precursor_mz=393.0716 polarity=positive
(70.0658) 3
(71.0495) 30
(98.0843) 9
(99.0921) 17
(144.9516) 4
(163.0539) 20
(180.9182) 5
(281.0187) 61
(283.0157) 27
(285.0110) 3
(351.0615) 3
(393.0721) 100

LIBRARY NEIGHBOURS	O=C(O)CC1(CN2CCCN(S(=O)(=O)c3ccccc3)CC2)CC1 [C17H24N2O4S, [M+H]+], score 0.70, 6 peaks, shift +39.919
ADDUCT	[M+H]+
CANDIDATE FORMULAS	C11H20ClF2N4O3PS (-1.8 ppm), C15H21ClN2O4S2 (+3.1 ppm), C11H19Cl2FN4O6 (-5.7 ppm); 217 CHNOPSFCl formulas within 10 ppm
FORMULA	C15H21ClN2O4S2
FRAGMENTS	351.0615 C13H20ClN2O3S2+; 281.0187 C9H14ClN2O2S2+; 180.9182 C4H2ClO2S2+; 99.0921 C5H11N2+; 98.0843 C5H10N2+; 71.0495 C4H7O+; 70.0658 C4H8N+
GROUPS	amide, sulfonamide, thiophene, aryl chloride
SMILES	O=C(CC1CCCO1)N1CCCN(S(=O)(=O)c2ccc(Cl)s2)CC1
INSTRUMENT	Bruker timsTOF Pro 2
COLLISION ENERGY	stepped 20/40/60 eV
CCS	183.4
